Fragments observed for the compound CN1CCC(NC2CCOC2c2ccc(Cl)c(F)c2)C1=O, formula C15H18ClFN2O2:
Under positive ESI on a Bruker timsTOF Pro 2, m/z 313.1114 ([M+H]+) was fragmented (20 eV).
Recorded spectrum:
S above 30% of base peak: [283.101 [C14H17ClFN2O+], 295.101 [C15H17ClFN2O+], 199.032 [C10H9ClFO+]]
M 5-30%: [115.087 [C5H11N2O+], 143.007 [C7H5ClF+], 197.040, 260.133 [C15H17FN2O+], 313.111 [C15H19ClFN2O2+], 156.986 [C7H3ClFO+], 236.064 [C13H12ClFN+]]
W below 5%: [224.064 [C12H12ClFN+], 181.022 [C10H7ClF+]]
Ion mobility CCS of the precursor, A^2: 174.8
